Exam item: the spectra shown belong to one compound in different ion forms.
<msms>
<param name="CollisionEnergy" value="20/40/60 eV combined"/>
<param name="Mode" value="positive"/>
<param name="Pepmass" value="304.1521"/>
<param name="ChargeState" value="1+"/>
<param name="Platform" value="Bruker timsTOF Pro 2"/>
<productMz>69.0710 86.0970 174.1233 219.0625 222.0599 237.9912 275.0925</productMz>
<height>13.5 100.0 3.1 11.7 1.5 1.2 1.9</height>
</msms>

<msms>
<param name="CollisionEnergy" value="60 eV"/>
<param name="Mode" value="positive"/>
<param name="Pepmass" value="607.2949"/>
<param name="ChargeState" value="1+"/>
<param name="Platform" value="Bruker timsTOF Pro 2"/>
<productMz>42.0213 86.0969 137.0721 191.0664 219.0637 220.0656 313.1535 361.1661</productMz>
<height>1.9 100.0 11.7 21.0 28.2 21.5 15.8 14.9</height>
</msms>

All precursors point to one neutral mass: 303.1448 from 304.1521 as [M+H]+; 303.1438 from 607.2949 as [2M+H]+.
Elemental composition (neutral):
C13H17N7O2
What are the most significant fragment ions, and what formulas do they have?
from the [M+H]+ precursor, 86.0970 C5H12N+, 69.0710 C5H9+
Predicted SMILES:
CC(C)(C)C(NCc1ccon1)c1nc(-c2nnc[nH]2)no1
State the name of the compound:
{2,2-dimethyl-1-[3-(4H-1,2,4-triazol-3-yl)-1,2,4-oxadiazol-5-yl]propyl}[(1,2-oxazol-3-yl)methyl]amine
